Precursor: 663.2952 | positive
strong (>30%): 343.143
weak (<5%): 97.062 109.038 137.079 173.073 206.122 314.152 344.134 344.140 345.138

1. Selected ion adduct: [2M+Na]+
2. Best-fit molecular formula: C17H21FN2O3
3. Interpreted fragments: 343.143 C17H21FN2NaO3+
4. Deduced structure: c1(C(=O)N2CCOC3CCCCC32)cc(NC(C)=O)ccc1F
5. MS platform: Bruker timsTOF Pro 2
6. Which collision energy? 60 eV
7. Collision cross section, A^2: 245.7
